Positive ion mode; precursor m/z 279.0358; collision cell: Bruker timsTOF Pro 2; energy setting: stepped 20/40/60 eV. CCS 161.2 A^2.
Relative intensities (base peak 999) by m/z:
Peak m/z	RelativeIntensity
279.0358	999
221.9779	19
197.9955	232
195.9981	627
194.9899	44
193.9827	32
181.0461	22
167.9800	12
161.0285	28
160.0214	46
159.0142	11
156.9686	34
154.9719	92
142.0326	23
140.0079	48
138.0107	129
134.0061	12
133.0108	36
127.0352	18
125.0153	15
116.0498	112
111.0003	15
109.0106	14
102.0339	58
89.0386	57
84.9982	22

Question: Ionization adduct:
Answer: [M+H]+
Question: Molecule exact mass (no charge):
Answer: 278.0281
Question: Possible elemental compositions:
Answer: C13H11ClN2OS (+1.7 ppm), C11H4F6N2 (+2.4 ppm), C9HF3N8 (+3.2 ppm); 56 CHNOPSFCl formulas within 10 ppm
Question: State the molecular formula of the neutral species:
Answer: C13H11ClN2OS
Question: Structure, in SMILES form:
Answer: O=C(NC1CC1)c1cnc(-c2ccccc2Cl)s1
